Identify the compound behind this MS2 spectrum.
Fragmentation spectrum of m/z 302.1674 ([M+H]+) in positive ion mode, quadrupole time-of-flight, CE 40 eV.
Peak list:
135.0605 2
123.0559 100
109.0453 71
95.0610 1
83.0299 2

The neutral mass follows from [M+H]+ as 302.1674 - 1.0073 = 301.1601 Da.
Accurate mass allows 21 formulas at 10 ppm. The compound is C17H20FN3O (+3.6 ppm, 9 rings plus double bonds).
Key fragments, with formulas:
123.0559 C6H7N2O+, loss of C11H14FN
109.0453 C7H6F+, loss of C10H15N3O; fluorobenzyl
Product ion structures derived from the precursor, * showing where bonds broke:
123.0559 *C(=O)c1n[nH]c(C)c1C
The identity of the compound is Cc1[nH]nc(C(=O)NCC2(c3ccc(F)cc3)CCC2)c1C, formula C17H20FN3O.
